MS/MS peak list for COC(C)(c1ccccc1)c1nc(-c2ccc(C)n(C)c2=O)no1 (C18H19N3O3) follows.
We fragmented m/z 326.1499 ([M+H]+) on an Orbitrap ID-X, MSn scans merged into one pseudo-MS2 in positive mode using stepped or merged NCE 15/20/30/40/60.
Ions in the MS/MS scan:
**LOW** 51.023 / 91.054 [C7H7+]
**MID** 77.039 [C6H5+] / 95.049 / 103.054 [C8H7+] / 105.033 [C7H5O+] / 128.049 / 146.060 / 149.071 / 164.082 [C8H10N3O+] / 241.054 / 266.129 [C16H16N3O+] / 326.150 [C18H20N3O3+]
**HIGH** 43.018 / 135.080 [C9H11O+]
